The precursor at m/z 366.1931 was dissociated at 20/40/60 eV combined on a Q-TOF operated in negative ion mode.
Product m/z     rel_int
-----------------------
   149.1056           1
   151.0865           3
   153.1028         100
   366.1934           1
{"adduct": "[M-H]-", "candidate_formulas": "C20H25N5O2 (-1.2 ppm), C15H28F3N5S (-3.7 ppm), C18H24F3N5 (+5.4 ppm), C12H30ClN9S (-8.1 ppm); 33 CHNOPSFCl formulas within 10 ppm", "formula": "C20H25N5O2", "precursor_ion": "C20H24N5O2-", "groups": "amide, urea, benzene ring, pyrrolidine, pyrazole", "smiles": "N(C(=O)C1CCCN1C(=O)NCc1cnn(Cc2ccccc2)c1)C1CC1"}
